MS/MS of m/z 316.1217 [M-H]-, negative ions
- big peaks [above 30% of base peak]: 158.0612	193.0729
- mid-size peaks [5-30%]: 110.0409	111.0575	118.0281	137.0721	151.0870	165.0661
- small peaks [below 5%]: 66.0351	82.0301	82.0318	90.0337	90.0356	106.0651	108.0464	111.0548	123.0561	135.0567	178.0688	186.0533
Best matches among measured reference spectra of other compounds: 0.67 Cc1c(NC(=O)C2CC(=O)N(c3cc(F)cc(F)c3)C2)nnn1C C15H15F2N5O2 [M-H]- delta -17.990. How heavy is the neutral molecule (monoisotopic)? 317.1288. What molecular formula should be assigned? C15H16FN5O2. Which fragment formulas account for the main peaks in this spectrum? 193.0729 C8H9N4O2-; 158.0612 C10H8NO-; 118.0281 C7H4NO-; 110.0409 C6H5FN-. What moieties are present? amide; lactam; benzene ring; aryl fluoride. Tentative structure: Cc1c(NC(=O)C2CC(=O)N(c3ccccc3F)C2)nnn1C. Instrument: Bruker timsTOF Pro 2. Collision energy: stepped 20/40/60 eV. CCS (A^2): 179.7.
